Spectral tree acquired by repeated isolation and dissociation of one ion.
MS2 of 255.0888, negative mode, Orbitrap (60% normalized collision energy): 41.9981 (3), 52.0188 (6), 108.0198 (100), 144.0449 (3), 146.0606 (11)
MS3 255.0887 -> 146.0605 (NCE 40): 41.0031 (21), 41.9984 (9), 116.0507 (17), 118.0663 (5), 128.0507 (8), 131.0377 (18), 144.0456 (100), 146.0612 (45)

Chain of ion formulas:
C13H11N4O2- -(C4H3N3O)-> C9H8NO-
- State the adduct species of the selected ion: [M-H]-
- Chemical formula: C13H12N4O2
- Structure, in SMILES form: O=C1CCc2cc(C(=O)Nc3ccn[nH]3)ccc2N1
